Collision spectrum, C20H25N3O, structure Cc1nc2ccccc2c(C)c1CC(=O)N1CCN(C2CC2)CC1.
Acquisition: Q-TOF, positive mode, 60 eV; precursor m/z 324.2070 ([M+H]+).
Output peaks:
Product m/z INTENSITY %  assignment
   115.0551           4
   127.0547           2      C10H7+
   128.0624           7
   129.0704           5
   130.0659           4
   142.0660           6     C10H8N+
   154.0659           8     C11H8N+
   155.0734           8     C11H9N+
   156.0809           8    C11H10N+
   157.0890          11    C11H11N+
   167.0734           2     C12H9N+
   168.0812           7    C12H10N+
   170.0973         100    C12H12N+
   181.0879           4    C13H11N+
   182.0952           3    C13H12N+
   183.0687           4    C12H9NO+
   198.0920          12   C13H12NO+
